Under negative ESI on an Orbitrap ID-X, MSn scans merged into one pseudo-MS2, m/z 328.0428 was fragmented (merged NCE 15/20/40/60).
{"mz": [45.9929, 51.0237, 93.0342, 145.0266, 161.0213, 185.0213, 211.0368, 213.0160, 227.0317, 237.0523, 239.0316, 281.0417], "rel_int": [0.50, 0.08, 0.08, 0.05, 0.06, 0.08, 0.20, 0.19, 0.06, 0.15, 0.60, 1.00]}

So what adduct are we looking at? [M-H]-. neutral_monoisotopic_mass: 329.0511. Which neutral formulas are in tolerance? C14H14Cl2FN3O (+0.9 ppm), C14H10F3NO5 (-3.1 ppm), C11H13FN5O2PS (-3.3 ppm), C18H5F2N5 (-3.7 ppm); 40 CHNOPSFCl formulas within 5 ppm. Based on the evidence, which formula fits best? C14H10F3NO5. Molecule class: Carbonyl compounds. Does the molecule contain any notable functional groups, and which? ketone; nitro; benzene ring; trifluoromethyl. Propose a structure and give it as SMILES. O=C(c1ccc(C(F)(F)F)cc1[N+](=O)[O-])C1C(=O)CCCC1=O. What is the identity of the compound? Nitisinone.
